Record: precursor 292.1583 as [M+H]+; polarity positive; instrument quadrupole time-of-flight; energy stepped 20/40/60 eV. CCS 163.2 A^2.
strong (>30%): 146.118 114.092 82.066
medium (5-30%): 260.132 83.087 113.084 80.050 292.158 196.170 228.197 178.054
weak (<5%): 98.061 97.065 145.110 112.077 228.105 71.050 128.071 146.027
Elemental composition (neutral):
C13H25NO4S
Structural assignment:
COCC1CC(OC)CN1S(=O)(=O)CC1CCCC1
Which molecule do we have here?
(2S,4R)-1-cyclopentylmethanesulfonyl-4-methoxy-2-(methoxymethyl)pyrrolidine
